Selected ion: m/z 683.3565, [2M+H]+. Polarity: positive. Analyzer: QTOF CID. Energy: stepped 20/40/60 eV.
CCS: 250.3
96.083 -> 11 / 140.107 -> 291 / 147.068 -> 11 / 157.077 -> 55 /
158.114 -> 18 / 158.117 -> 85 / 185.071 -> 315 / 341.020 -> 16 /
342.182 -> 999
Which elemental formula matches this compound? C19H23N3O3
Give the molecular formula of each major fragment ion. 342.182 C19H24N3O3+, 185.071 C11H9N2O+, 140.107 C8H14NO+
Deduced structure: O=C(O)CCC1CCCN(C(=O)Cc2ccc(-n3cccn3)cc2)C1
